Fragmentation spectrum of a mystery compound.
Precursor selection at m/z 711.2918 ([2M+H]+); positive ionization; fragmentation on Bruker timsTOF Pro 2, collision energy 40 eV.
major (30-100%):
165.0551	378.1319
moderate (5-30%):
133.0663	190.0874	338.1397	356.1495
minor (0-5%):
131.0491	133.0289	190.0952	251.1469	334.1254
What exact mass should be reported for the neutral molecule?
355.1420
Determine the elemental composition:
C20H21NO5
Sum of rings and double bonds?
11
Write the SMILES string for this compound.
COc1ccc(CNC(=O)CC2OCCc3ccccc32)cc1C(=O)O
